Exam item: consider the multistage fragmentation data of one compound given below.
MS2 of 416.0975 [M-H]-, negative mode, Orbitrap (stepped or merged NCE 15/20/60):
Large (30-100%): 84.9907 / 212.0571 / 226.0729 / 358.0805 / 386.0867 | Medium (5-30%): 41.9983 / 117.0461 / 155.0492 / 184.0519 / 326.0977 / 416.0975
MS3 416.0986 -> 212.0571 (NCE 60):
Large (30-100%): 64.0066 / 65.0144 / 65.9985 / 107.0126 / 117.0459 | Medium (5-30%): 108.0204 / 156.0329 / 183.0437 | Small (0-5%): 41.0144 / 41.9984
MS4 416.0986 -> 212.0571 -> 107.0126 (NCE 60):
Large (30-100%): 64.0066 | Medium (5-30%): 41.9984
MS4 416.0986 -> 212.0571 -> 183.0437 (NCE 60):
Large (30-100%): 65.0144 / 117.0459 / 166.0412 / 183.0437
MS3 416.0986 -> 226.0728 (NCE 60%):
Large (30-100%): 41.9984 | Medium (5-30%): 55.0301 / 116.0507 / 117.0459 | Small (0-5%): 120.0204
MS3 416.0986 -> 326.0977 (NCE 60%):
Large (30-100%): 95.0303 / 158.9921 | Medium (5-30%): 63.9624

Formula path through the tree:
C19H13F3N5O3- -(C9H7F3O2)-> C10H6N5O- -(HN2)-> C10H5N3O-
C19H13F3N5O3- -(C8H5F3O2)-> C11H8N5O-
formula	C19H14F3N5O3
smiles	O=c1c2nnn(-c3ccccc3)c2ncn1CC(O)c1ccc(OC(F)(F)F)cc1
